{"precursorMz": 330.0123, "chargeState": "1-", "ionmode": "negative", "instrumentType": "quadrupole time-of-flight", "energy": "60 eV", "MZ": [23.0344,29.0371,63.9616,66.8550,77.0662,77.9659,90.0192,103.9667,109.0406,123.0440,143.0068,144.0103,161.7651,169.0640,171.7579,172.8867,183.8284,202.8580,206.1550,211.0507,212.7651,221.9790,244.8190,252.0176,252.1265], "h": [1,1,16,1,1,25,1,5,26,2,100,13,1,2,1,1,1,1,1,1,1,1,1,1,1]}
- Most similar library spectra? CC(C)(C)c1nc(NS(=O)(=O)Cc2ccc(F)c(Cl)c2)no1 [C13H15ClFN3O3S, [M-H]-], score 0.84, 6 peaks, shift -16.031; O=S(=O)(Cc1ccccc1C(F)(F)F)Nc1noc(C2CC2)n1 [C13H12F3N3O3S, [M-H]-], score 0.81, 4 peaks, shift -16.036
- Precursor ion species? [M-H]-
- Write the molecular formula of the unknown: C12H11ClFN3O3S
- Can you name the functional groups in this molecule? sulfonamide, benzene ring, aryl fluoride, aryl chloride
- Best-matching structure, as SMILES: O=S(=O)(Cc1ccc(F)c(Cl)c1)Nc1noc(C2CC2)n1
